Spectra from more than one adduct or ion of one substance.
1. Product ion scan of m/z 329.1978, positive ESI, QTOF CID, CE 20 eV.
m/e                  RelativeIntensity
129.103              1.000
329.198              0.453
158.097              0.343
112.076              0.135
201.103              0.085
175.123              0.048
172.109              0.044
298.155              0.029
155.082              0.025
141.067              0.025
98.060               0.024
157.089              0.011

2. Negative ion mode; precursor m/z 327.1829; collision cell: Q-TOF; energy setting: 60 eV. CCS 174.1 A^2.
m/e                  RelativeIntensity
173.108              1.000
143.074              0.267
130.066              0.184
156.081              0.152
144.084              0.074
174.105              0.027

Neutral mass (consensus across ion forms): 328.1905 from 329.1978 as [M+H]+; 328.1902 from 327.1829 as [M-H]-
Composition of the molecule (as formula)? C18H24N4O2
Can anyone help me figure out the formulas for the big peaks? from the [M-H]- precursor, 173.108 C11H13N2-; 156.081 C11H10N-; 144.084 C10H10N-; 143.074 C10H9N-; 130.066 C9H8N-
Structure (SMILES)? N1(C)CC(NC(=O)NCCc2c[nH]c3c(C)cccc23)CCC1=O
